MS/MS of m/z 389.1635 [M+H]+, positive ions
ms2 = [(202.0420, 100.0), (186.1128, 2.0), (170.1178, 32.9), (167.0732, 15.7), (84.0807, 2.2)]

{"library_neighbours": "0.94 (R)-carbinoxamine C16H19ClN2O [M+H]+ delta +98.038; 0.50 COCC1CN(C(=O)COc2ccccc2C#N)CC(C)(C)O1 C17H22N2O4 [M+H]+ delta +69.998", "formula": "C21H25ClN2O3", "fragments": "202.0420 C12H9ClN+, 170.1178 C9H16NO2+, 167.0732 C12H9N+", "diagnostic_ions": "84.0807 = tetrahydropyridinium (piperidine type)", "class": "Benzylethers", "smiles": "O=C(O)CCCN1CCC(OC(c2ccc(Cl)cc2)c2ccccn2)CC1", "name": "Bepotastine", "instrument": "Orbitrap ID-X", "collision_energy": "NCE 30%"}
